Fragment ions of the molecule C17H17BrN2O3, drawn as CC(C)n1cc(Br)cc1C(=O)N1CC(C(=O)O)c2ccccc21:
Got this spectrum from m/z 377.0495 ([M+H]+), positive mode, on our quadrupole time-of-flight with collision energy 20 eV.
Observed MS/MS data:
[118.0652, 9%] C8H8N+
[162.0555, 10%] C9H8NO2+
[164.0707, 7%] C9H10NO2+
[171.9392, 4%] C5H3BrNO+
[190.0507, 17%] C10H8NO3+
[213.9863, 100%] C8H9BrNO+
[377.0499, 10%] C17H18BrN2O3+
CCS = 175.2
